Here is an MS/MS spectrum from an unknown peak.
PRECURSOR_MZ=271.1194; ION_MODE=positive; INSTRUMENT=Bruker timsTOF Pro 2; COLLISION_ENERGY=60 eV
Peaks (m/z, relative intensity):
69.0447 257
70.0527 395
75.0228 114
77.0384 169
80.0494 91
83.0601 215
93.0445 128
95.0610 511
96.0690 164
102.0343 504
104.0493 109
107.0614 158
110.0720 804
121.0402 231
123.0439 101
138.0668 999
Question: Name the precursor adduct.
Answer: [M+H]+
Question: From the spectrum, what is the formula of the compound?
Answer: C14H14N4O2
Question: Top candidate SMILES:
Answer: Cc1n[nH]c(C)c1NC(=O)COc1ccccc1C#N
